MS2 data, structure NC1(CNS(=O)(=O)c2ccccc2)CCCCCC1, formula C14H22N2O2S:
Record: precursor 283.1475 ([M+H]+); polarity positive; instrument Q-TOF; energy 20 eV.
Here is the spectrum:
strong (>30%): 170.0273 [C7H8NO2S+] 109.1016 [C8H13+] 266.1212 [C14H20NO2S+]
medium (5-30%): 141.0010 [C6H5O2S+] 283.1476 [C14H23N2O2S+] 125.1198 [C8H15N+] 124.1124 [C8H14N+] 172.0248
Collision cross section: 167.6
